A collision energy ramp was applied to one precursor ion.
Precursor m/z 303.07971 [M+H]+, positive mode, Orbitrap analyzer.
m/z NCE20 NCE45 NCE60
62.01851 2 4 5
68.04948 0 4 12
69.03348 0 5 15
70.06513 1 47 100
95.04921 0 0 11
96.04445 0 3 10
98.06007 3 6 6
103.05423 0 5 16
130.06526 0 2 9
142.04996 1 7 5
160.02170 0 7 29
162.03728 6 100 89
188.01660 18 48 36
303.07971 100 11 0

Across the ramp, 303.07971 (C15H15N2O3S+) is the base peak at the low end and 70.06513 (C4H8N+) at the high end.
1. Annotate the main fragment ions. 188.01660 C10H6NOS+, 162.03728 C9H8NS+, 160.02170 C9H6NS+, 96.04445 C5H6NO+, 70.06513 C4H8N+, 69.03348 C4H5O+, 68.04948 C4H6N+
2. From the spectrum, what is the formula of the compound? C15H14N2O3S
3. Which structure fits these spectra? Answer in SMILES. O=C(O)C1CCN(C(=O)c2cc(-c3ccccc3)ns2)C1
